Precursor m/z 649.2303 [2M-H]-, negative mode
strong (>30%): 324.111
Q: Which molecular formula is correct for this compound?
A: C16H15N5O3
Q: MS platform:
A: Bruker timsTOF Pro 2
Q: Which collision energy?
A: 20 eV
Q: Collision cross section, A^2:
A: 248.3
